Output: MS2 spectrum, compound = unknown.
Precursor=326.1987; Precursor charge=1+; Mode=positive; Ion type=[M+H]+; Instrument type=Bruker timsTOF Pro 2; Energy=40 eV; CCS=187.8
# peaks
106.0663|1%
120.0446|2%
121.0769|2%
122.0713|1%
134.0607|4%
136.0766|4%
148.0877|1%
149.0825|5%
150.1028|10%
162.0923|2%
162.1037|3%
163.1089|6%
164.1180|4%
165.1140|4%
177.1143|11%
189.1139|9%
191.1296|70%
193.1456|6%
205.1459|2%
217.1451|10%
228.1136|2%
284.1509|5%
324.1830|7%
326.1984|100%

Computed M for [M+H]+: 326.1987 - 1.0073 = 325.1914
Note: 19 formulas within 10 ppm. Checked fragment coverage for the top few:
C16H28N3O2P -1.5 ppm, 99%
C17H28ClN3O -2.1 ppm, 99%
C18H23N5O +3.6 ppm, 100%
Parsimony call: C18H23N5O (+3.6 ppm, RDBE 10) beats C16H28N3O2P, which covers the fragments equally but needs more heteroatom kinds.
Interpretation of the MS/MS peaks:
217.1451 C12H17N4+, loss of C6H7NO
191.1296 C10H15N4+, loss of C8H9NO
189.1139 C10H13N4+, loss of C8H11NO
177.1143 C9H13N4+, loss of C9H11NO
150.1028 C8H12N3+, loss of C10H12N2O
The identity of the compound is Oc1ccc(N2CCN(c3cc(N4CCCC4)ncn3)CC2)cc1, formula C18H23N5O.
